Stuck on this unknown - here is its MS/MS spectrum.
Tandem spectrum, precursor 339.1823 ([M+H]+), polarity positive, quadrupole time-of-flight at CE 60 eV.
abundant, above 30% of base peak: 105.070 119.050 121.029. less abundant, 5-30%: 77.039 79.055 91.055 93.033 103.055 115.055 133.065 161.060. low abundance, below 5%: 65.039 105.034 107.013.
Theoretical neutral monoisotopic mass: 338.1743. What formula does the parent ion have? C19H23N4O2+. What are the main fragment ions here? 121.029 C7H5O2+; 119.050 C8H7O+; 105.070 C8H9+; 93.033 C6H5O+; 91.055 C7H7+. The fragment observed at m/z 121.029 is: C7H5O2+. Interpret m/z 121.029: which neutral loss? C12H18N4. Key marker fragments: 77.039 = phenyl. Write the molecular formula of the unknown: C19H22N4O2. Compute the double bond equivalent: 11. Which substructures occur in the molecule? amide; aniline nitrogen; benzene ring; piperidine. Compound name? N-{1-[4-(prop-2-en-1-yloxy)benzoyl]piperidin-4-yl}pyridazin-3-amine. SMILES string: C=CCOc1ccc(C(=O)N2CCC(Nc3cccnn3)CC2)cc1.
